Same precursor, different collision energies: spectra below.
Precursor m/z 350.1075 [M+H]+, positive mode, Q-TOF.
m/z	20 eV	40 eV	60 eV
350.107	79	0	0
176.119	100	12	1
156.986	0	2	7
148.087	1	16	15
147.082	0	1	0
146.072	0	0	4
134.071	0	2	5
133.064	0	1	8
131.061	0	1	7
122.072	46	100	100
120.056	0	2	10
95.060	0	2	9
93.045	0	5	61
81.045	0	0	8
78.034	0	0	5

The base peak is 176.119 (C10H14N3+) when the collision energy is low and 122.072 (C6H8N3+) when it is high.
formula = C17H17ClFN3O2
smiles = O=C(Nc1cccnc1N1CCC(O)CC1)c1ccc(Cl)cc1F
name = 4-chloro-2-fluoro-N-[2-(4-hydroxypiperidin-1-yl)pyridin-3-yl]benzamide
